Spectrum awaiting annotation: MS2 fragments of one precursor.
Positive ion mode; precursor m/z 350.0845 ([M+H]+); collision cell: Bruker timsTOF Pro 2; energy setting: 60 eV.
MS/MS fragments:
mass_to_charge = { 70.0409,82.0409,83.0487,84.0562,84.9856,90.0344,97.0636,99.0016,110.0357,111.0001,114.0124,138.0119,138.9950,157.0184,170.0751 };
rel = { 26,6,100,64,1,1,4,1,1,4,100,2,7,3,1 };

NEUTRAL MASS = 349.0764
PRECURSOR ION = C15H17ClN5OS+
FRAGMENTS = 114.0124 C3H4N3S+, 111.0001 C6H4Cl+, 84.0562 C3H6N3+, 82.0409 C3H4N3+, 70.0409 C2H4N3+
FORMULA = C15H16ClN5OS
RDBE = 10
GROUPS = thioether, benzene ring, aryl chloride
SMILES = CC(C)Cn1ncnc1CSc1nnc(-c2ccccc2Cl)o1
NAME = 2-(2-chlorophenyl)-5-({[1-(2-methylpropyl)-1H-1,2,4-triazol-5-yl]methyl}sulfanyl)-1,3,4-oxadiazole
